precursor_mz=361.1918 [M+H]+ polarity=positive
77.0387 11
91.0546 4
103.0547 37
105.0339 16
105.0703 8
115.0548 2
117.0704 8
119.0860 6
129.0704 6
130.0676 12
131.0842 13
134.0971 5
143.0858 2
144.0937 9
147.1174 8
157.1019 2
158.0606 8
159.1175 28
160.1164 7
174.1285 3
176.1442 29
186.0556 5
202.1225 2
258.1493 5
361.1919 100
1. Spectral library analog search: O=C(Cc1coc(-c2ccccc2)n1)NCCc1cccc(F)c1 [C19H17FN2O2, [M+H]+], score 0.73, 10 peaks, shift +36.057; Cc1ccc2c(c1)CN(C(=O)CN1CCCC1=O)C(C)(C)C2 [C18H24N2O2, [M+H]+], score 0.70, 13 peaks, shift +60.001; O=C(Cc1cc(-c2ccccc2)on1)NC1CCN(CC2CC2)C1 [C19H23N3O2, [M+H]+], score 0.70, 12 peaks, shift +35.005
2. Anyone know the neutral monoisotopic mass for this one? 360.1838
3. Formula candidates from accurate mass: C11H27F2N6O3P (-1.4 ppm), C23H24N2O2 (+2.1 ppm), C15H28F4N2OS (-3.7 ppm), C15H28N4O4S (+3.9 ppm); 58 CHNOPSFCl formulas within 10 ppm
4. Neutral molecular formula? C23H24N2O2
5. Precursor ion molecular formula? C23H25N2O2+
6. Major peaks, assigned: 176.1442 C12H18N+, 159.1175 C12H15+, 103.0547 C8H7+
7. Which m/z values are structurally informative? 77.0387 = phenyl
8. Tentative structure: CC(C)c1cccc2c1CCN(C(=O)Cc1coc(-c3ccccc3)n1)C2
9. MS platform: Bruker timsTOF Pro 2
10. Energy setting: stepped 20/40/60 eV
11. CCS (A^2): 196.6
